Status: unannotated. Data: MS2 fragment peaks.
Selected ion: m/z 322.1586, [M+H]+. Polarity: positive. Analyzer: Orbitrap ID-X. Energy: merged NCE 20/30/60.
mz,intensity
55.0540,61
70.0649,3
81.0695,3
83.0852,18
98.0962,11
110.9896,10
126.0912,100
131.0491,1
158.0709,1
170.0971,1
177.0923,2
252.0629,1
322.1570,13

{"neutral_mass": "321.1511", "precursor_ion": "C16H24N3O2S+", "fragments": "126.0912 C7H12NO+; 110.9896 C5H3OS+; 98.0962 C6H12N+; 83.0852 C6H11+; 55.0540 C4H7+", "formula": "C16H23N3O2S", "rdbe": "7", "groups": "amide; urea; piperazine; thiophene", "smiles": "N1(C(=O)c2cccs2)CCN(C(=O)N2CCCCCC2)CC1"}
